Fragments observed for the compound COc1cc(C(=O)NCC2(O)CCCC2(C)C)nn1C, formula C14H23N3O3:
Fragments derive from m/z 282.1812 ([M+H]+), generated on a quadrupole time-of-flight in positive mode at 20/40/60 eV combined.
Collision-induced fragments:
139.0505 : 1.00 (C6H7N2O2+); 168.0773 : 0.29 (C7H10N3O2+); 124.0271 : 0.12 (C5H4N2O2+); 264.1708 : 0.08 (C14H22N3O2+); 96.0316 : 0.04 (C4H4N2O+); 156.0776 : 0.03 (C6H10N3O2+); 81.0451 : 0.02 (C4H5N2+)
Collision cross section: 270.4
